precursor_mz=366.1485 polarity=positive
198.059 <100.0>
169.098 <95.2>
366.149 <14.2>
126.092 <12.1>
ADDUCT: [M+H]+
FORMULA: C17H23N3O4S
FRAGMENTS: 198.059 C9H12NO2S+, 169.098 C8H13N2O2+, 126.092 C7H12NO+
SMILES: CC(CN1CCCC1=O)NC(=O)N1CCS(=O)(=O)c2ccccc2C1
INSTRUMENT: Bruker timsTOF Pro 2
COLLISION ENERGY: 20 eV
CCS: 177.2
